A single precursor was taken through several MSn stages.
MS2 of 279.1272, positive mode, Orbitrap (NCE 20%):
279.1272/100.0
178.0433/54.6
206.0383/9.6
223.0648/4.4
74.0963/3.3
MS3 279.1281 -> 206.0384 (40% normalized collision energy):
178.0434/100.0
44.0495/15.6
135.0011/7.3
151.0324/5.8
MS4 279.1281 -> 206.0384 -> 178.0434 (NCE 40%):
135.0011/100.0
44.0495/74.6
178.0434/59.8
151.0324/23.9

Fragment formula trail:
C13H19N4OS+ -(C4H11N)-> C9H8N3OS+ -(CO)-> C8H8N3S+
1. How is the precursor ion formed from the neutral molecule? [M+H]+
2. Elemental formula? C13H18N4OS
3. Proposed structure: O=C(NC(C)(C)C)C(C)Nc1ncnc2ccsc12
